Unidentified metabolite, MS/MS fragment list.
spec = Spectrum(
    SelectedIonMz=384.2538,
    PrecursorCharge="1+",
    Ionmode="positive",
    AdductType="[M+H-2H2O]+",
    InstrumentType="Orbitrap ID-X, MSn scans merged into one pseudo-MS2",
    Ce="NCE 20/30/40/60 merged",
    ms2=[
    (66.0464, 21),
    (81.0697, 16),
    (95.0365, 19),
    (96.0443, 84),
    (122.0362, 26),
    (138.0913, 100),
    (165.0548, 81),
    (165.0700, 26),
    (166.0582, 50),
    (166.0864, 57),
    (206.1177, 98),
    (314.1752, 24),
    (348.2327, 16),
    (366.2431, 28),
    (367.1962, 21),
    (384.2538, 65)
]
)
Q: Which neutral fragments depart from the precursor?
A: H2O (water) to 366.2431; H4O2 (two waters) to 348.2327
Q: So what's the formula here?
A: C24H37NO5
Q: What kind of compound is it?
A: Cytochalasans / Aspochalasins
Q: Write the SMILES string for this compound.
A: CC1=CC2C=C(C)C(C)C3C(CC(C)C)NC(=O)C23C(=O)CC(O)C(O)C(O)CC1
